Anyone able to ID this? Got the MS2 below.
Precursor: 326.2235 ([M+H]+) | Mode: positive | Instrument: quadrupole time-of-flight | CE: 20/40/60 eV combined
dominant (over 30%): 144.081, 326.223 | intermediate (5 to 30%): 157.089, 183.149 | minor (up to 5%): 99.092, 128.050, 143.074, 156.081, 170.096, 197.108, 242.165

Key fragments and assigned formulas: 183.149 C10H19N2O+; 157.089 C11H11N+; 144.081 C10H10N+; 143.074 C10H9N+; 128.050 C9H6N+. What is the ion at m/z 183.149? C10H19N2O+. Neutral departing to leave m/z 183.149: C10H9N. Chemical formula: C20H27N3O. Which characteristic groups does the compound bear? amide; tertiary amine; benzene ring; pyridine; piperazine. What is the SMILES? Cc1cc(CN2CCN(C(=O)C(C)(C)C)CC2)c2ccccc2n1.
